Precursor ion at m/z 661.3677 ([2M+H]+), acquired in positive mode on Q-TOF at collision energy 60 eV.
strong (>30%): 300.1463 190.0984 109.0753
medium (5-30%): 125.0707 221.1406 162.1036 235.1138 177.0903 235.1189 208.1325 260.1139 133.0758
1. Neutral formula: C16H22N6O2
2. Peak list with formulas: 190.0984 C10H12N3O+, 162.1036 C9H12N3+
3. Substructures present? lactam; secondary amine; pyrazole
4. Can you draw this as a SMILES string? Cc1c(C2C(NCc3nc(C4CC4)no3)CC(=O)N2C)cnn1C
